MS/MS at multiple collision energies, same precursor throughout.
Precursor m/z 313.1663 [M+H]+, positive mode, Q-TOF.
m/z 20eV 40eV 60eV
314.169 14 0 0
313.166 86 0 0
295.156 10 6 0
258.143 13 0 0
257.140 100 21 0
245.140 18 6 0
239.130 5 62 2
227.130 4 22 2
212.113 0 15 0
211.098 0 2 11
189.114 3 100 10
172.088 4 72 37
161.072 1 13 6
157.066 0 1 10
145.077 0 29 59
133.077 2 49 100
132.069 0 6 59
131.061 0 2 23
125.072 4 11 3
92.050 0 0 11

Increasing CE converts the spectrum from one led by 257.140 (C14H17N4O+) to one led by 133.077 (C8H9N2+).
1. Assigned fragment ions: 295.156 C17H19N4O+; 257.140 C14H17N4O+; 245.140 C13H17N4O+; 239.130 C14H15N4+; 227.130 C13H15N4+; 211.098 C12H11N4+; 189.114 C10H13N4+; 172.088 C10H10N3+
2. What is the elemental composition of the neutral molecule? C17H20N4O2
3. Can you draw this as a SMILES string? C(c1noc(C2CC2)n1)N1CC(C)C(=O)N(C)c2ccccc21
